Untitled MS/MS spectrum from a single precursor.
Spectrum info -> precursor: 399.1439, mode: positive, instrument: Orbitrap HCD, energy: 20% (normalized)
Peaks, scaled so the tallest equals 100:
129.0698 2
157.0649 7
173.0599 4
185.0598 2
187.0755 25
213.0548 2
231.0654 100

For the [M+H]+ case the neutral comes to 399.1439 - 1.0073 = 398.1366 Da.
Formula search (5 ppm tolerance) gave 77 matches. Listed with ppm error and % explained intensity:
C22H22O7 +0.2 ppm, 100%
C20H24F2O4S +0.7 ppm, 100%
C15H22N6O5S -1.5 ppm, 100%
C17H23ClN4O5 +2.3 ppm, 98%
Rather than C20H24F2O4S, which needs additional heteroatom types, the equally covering C22H22O7 is selected (+0.2 ppm, RDBE 12).
Interpretation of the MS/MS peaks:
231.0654 C13H11O4+, loss of C9H12O3
187.0755 C12H11O2+, loss of C10H12O5
173.0599 C11H9O2+, loss of C11H14O5
157.0649 C11H9O+, loss of C11H14O6
Fragmentation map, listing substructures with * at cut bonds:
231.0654 *C1c2cc3c(cc2CC2COC(=O)C21)OCO3
Compound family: Lignan lactones
The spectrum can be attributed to Deoxypodophyllotoxin, C22H22O7, COc1cc(C2c3cc4c(cc3CC3COC(=O)C32)OCO4)cc(OC)c1OC.
